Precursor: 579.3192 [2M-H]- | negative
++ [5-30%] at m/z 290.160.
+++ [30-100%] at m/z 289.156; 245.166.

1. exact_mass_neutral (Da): 290.1630
2. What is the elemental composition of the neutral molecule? C16H22N2O3
3. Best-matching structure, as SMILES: NCC(NC(=O)c1ccc(C(=O)O)cc1)C1CCCCC1
4. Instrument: Bruker timsTOF Pro 2
5. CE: 40 eV
6. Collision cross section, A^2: 247.4
